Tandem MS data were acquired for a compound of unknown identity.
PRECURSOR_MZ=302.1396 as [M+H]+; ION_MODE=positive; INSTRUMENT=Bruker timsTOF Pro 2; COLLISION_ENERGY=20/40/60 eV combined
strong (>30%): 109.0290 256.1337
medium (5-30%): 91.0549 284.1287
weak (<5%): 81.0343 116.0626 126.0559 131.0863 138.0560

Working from [M+H]+: M = 302.1396 - 1.0073 = 301.1323 Da.
A 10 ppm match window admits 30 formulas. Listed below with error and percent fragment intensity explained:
C14H20FNO5 -0.8 ppm, 100%
C10H19N7O2S +0.8 ppm, 100%
C17H19NO4 +3.0 ppm, 100%
C12H20ClN5O2 +5.9 ppm, 100%
C11H20N5O3P +6.5 ppm, 100%
Tied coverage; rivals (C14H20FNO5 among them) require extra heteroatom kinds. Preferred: C17H19NO4, +3.0 ppm, RDBE 9.
Subformula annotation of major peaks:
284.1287 C17H18NO3+, loss of water (H2O)
256.1337 C16H18NO2+, loss of formic acid (or H2O + CO) (CH2O2)
131.0863 C10H11+, loss of C7H9NO4
109.0290 C6H5O2+, loss of C11H15NO2
91.0549 C7H7+, loss of C10H13NO4
81.0343 C5H5O+, loss of C12H15NO3
Correct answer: c1c(C(=O)NCC(CC)(C(=O)O)c2ccccc2)coc1C with formula C17H19NO4
